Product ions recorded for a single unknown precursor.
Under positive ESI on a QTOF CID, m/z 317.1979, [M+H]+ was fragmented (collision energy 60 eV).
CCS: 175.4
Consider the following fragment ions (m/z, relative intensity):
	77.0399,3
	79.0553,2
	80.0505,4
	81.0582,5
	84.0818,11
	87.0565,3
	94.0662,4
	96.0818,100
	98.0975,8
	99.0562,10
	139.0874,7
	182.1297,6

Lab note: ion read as [M+H]+, so M = 317.1979 - 1.0073 = 316.1906 Da.
Neutral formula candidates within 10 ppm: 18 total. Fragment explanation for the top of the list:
C14H25FN4O3 -1.4 ppm, 100%
C17H24N4O2 +2.2 ppm, 100%
C15H29N2O3P -3.0 ppm, 100%
C10H21FN10O +7.1 ppm, 100%
C14H28N4O2S -8.5 ppm, 100%
Coverage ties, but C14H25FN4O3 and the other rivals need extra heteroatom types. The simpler C17H24N4O2 is right (+2.2 ppm; RDBE 8).
Can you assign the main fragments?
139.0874 C7H11N2O+, loss of C10H14N2O
99.0562 C4H7N2O+, loss of C13H18N2O
98.0975 C6H12N+, loss of C11H13N3O2
96.0818 C6H10N+, loss of C11H15N3O2
84.0818 C5H10N+, loss of C12H15N3O2; tetrahydropyridinium (piperidine type)
Possible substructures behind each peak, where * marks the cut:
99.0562 *C(*)N1CCNC1=O
98.0975 *CN1CCCC(*)C1
96.0818 *CN1CCCC(*)C1
84.0818 *C1CCCN(*)C1
Correct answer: O=C(CCN1CCCC(N2CCNC2=O)C1)Nc1ccccc1 with formula C17H24N4O2
